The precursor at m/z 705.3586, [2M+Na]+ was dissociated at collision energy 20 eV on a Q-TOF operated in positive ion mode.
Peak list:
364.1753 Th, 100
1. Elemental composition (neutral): C18H23N5O2
